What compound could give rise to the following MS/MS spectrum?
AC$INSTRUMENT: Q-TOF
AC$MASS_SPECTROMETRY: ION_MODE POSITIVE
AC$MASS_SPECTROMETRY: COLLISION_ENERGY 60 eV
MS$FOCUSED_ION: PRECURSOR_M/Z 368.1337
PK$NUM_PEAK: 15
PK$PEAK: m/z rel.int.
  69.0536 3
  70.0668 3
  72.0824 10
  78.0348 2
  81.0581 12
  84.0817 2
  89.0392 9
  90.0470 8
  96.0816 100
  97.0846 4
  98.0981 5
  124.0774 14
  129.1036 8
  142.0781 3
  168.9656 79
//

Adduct [M+H]+ -> M = 368.1337 - 1.0073 = 367.1264 Da
The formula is C17H26BrN3O (+1.4 ppm, RDBE 6).
Given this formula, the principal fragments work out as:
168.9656 C7H6Br+, loss of C10H21N3O
129.1036 C6H13N2O+, loss of C11H14BrN
124.0774 C7H10NO+, loss of C10H17BrN2
98.0981 C6H12N+, loss of C11H15BrN2O
96.0816 C6H10N+, loss of C11H17BrN2O
90.0470 C7H6+, loss of C10H21BrN3O
89.0392 C7H5+, loss of C10H22BrN3O
81.0581 C5H7N+, loss of C12H20BrN2O
72.0824 C4H10N+, loss of C13H17BrN2O
With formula C17H26BrN3O, the structure that explains the spectrum is C1CC(NCc2cccc(Br)c2)CCN1CC(=O)NCCC.
